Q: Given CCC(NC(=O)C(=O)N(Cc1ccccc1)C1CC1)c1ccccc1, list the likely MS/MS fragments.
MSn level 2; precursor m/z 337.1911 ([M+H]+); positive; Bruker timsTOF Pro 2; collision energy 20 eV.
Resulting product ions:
m/z: 91.0545 relInt: 1000 id: C7H7+, m/z: 131.0860 relInt: 786 id: C10H11+, m/z: 119.0859 relInt: 581 id: C9H11+, m/z: 219.1133 relInt: 423 id: C12H15N2O2+
Ion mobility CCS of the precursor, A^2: 183.8
